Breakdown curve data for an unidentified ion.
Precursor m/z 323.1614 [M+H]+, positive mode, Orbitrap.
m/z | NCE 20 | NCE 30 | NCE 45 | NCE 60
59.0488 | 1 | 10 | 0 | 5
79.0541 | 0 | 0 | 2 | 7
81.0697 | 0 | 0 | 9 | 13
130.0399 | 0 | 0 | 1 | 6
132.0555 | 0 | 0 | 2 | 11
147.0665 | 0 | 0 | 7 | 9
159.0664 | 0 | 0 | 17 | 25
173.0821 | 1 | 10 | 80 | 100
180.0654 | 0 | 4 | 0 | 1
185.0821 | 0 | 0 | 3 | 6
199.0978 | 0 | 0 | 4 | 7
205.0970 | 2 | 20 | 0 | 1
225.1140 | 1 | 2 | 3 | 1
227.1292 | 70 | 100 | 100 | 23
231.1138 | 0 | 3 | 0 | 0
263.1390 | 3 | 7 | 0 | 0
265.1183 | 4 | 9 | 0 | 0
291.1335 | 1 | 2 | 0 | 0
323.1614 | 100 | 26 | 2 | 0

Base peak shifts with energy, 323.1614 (C17H19N6O+) first, then 173.0821 (C9H9N4+) at the top of the ramp.
Formula	C17H18N6O
Smiles	c1cnc(OCC2CCCN(c3ncnc4ncccc34)C2)nc1
